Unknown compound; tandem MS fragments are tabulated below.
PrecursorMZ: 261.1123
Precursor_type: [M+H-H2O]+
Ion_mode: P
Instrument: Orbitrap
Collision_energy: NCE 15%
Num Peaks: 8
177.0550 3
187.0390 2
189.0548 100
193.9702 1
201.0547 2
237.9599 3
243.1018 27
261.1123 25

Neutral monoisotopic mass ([M+H-H2O]+): 261.1123 + 17.0033 = 278.1156 Da
How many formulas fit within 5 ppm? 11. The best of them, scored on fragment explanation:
C15H18O5 +0.6 ppm, 97%
C13H20F2O2S +1.4 ppm, 97%
C9H19N4O4P +4.3 ppm, 76%
Equal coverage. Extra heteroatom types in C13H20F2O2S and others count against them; C15H18O5 stands (+0.6 ppm, RDBE 7).
Candidate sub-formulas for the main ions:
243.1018 C15H15O3+, loss of water (H2O)
189.0548 C11H9O3+, loss of C4H8O
Product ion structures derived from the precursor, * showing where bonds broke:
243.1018 *C(Cc1c(OC)ccc2ccc(=O)oc12)C(*)(C)C
189.0548 *Cc1c(OC)ccc2ccc(=O)oc12
NP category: Shikimates and Phenylpropanoids > Coumarins > Simple coumarins
Natural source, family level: Rutaceae
Conclusion: Meranzin, C15H18O5, OC(Cc1c(OC)ccc2ccc(=O)oc12)C(C)(C)O.
